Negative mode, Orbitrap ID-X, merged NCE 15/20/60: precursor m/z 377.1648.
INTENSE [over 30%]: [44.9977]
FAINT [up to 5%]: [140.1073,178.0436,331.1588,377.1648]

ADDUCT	[M+HCOO]-
CANDIDATE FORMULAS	C17H24N4OS (-1.5 ppm), C14H22F2N4O3 (+1.8 ppm), C19H25ClN2O (+3.2 ppm), C10H21FN10S (+3.2 ppm); 19 CHNOPSFCl formulas within 5 ppm
FORMULA	C17H24N4OS
FRAGMENTS	331.1588 C17H23N4OS-
GROUPS	amide, pyrrolidine, thiophene, pyrimidine
SMILES	CCc1cc2c(N3CCC(C(=O)NC(C)(C)C)C3)ncnc2s1
